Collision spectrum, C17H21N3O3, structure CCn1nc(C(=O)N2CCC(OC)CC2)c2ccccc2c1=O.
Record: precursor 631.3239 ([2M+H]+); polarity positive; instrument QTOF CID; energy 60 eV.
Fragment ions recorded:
130.026 4
130.029 29 (C8H4NO+)
142.086 3 (C7H12NO2+)
173.072 2 (C10H9N2O+)
201.067 100 (C11H9N2O2+)
202.060 7 (C10H8N3O2+)
219.078 4
230.098 2
286.145 4
